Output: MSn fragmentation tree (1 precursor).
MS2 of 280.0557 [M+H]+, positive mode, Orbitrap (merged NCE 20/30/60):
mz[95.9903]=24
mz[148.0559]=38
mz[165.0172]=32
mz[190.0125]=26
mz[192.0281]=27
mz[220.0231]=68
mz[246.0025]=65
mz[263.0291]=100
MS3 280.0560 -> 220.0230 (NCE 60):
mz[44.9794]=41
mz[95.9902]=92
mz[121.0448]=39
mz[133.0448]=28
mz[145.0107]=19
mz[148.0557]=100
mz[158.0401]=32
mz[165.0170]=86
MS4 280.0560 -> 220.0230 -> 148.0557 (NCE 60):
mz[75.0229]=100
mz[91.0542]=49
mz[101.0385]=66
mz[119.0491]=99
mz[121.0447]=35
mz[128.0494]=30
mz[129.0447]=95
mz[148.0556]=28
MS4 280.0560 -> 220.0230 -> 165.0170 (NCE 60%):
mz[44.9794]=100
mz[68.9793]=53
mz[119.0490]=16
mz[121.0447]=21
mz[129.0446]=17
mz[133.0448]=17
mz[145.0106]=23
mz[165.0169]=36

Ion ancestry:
C12H11FN3O2S+ -(CH4N2O)-> C11H7FNOS+ -(C2HNO)-> C9H6FS+
Elemental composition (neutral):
C12H10FN3O2S
Putative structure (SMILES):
NC(=O)Nc1sc(-c2ccc(F)cc2)cc1C(N)=O
Molecule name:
TPCA-1
